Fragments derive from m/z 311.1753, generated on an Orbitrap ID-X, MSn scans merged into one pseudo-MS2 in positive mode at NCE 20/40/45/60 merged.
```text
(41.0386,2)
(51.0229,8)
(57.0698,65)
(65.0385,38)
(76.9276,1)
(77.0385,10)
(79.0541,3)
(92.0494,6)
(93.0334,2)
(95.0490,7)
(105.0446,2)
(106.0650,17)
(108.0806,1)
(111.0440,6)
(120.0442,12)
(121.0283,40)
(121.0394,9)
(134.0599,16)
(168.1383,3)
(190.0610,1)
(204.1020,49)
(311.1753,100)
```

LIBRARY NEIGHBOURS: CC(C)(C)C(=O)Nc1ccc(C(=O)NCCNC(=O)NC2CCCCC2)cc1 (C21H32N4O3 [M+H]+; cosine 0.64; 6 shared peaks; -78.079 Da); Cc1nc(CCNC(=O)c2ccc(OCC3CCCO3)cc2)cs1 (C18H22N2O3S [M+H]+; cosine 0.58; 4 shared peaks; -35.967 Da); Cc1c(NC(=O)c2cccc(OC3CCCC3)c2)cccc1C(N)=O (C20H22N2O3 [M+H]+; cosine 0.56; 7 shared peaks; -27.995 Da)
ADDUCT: [M+H]+
FORMULA: C19H22N2O2
DIAGNOSTIC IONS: 77.0385 = phenyl; 57.0698 = butyl cation
SMILES: CN(C(=O)c1ccc(NC(=O)C(C)(C)C)cc1)c1ccccc1
